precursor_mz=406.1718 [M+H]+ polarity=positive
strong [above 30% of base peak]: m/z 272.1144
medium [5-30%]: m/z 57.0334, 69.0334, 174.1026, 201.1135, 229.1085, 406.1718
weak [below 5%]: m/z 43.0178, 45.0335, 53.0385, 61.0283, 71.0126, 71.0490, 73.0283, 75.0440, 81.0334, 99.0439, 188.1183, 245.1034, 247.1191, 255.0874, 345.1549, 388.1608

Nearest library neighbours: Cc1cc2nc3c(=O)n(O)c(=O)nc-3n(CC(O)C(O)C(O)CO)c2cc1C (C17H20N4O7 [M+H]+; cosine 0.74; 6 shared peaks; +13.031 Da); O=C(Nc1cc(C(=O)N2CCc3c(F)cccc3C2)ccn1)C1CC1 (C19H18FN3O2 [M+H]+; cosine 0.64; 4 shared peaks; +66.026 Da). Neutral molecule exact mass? 405.1648. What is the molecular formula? C18H23N5O6. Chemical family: Organoheterocyclic compounds > Pteridines and derivatives. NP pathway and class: Alkaloids / Pseudoalkaloids. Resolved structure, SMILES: Cc1cc2nc3c(=O)[nH]c(=O)nc-3n(CC(O)C(O)C(O)CO)c2cc1N(C)C. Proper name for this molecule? Roseoflavin. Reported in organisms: Streptomyces coelicolor, Streptomyces albidoflavus. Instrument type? Orbitrap ID-X. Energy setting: NCE 45%.
